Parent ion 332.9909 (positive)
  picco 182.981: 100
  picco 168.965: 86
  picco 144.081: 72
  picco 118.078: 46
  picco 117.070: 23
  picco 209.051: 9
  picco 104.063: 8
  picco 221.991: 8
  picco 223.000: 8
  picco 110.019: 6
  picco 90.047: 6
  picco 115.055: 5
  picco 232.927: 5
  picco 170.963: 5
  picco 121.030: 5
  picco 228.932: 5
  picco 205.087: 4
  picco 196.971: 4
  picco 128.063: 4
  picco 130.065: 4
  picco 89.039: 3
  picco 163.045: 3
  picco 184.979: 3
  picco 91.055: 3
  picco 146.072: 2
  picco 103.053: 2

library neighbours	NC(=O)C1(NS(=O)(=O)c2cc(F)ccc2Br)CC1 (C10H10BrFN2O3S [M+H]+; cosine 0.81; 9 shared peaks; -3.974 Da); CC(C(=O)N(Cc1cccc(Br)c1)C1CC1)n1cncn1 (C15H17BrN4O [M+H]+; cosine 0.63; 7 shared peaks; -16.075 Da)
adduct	[M+H]+
neutral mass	331.9830
formula	C11H13BrN2O3S
precursor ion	C11H14BrN2O3S+
groups	amide; sulfonamide; benzene ring; aryl bromide
smiles	Cc1cc(Br)ccc1S(=O)(=O)NC1(C(N)=O)CC1
instrument	Bruker timsTOF Pro 2
collision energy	40 eV
ccs	190.1
